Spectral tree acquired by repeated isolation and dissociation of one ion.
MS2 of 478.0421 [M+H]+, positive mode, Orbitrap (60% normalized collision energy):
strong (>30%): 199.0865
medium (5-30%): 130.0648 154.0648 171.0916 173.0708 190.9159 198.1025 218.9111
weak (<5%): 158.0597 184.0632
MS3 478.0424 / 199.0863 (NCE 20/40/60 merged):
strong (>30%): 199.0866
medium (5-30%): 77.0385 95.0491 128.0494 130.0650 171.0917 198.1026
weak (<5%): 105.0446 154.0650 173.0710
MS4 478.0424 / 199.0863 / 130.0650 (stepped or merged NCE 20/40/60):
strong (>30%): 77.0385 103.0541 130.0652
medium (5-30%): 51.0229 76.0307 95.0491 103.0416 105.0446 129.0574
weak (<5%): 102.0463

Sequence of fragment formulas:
C20H21BrN3O4S+, minus C8H10BrNO3S gives C12H11N2O+
Formula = C20H20BrN3O4S
Smiles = n1(CCNS(=O)(=O)c2cc(Br)ccc2OCC)nc(-c2ccccc2)ccc1=O
